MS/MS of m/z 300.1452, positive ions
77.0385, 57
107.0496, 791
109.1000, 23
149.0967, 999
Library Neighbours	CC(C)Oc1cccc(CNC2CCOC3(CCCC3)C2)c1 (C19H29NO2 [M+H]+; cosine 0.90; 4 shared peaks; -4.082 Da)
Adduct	[M+H]+
Formula	C15H17N5O2
Fragments	149.0967 C10H13O+, 107.0496 C7H7O+, 77.0385 C6H5+
Diagnostic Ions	107.0496 = hydroxybenzyl; 77.0385 = phenyl
Smiles	c1(=O)c2cnn(C)c2nnn1Cc1ccc(OCCC)cc1
Instrument	Bruker timsTOF Pro 2
Collision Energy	20 eV
Ccs	239.0
